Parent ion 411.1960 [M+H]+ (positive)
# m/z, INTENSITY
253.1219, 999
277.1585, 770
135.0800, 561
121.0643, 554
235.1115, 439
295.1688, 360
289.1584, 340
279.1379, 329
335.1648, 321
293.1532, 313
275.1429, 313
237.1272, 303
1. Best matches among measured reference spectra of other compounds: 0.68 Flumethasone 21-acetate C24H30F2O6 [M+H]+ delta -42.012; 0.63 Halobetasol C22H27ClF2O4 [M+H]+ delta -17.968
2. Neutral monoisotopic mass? 410.1905
3. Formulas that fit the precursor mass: C18H35O6PS (-1.2 ppm), C18H32F2N2O2S2 (+3.4 ppm), C22H28F2O5 (-4.3 ppm), C26H23FN4 (-4.8 ppm); 62 CHNOPSFCl formulas within 5 ppm
4. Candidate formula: C22H28F2O5
5. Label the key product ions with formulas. 253.1219 C17H17O2+; 135.0800 C9H11O+; 121.0643 C8H9O+
6. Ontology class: Hydroxysteroids
7. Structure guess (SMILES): CC1CC2C3CC(F)C4=CC(=O)C=CC4(C)C3(F)C(O)CC2(C)C1(O)C(=O)CO
8. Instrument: Orbitrap ID-X
9. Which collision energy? NCE 20%
